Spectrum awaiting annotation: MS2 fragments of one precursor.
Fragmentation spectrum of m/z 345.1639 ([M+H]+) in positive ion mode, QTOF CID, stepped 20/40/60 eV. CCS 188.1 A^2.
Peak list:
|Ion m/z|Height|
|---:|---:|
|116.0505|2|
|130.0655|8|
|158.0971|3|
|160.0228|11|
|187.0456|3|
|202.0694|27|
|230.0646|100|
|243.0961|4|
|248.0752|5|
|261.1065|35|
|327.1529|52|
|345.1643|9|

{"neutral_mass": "344.1558", "neutral_losses": "H2O (water) to 327.1529", "formula": "C19H24N2O2S", "rdbe": "9", "smiles": "CC(C)c1ccc(-c2nc(C(=O)N(C)CC3(CO)CC3)cs2)cc1"}
